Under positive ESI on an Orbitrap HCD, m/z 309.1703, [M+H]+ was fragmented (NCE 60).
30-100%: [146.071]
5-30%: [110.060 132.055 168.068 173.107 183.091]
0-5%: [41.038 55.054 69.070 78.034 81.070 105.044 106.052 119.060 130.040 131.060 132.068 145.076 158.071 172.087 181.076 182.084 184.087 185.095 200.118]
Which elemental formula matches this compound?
C18H20N4O
Assign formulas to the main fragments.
183.091 C12H11N2+; 173.107 C11H13N2+; 146.071 C8H8N3+; 132.055 C7H6N3+; 110.060 C6H8NO+
Best-matching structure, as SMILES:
n1ccc(OCC2CCCN(c3cccnc3C#N)C2)cc1C
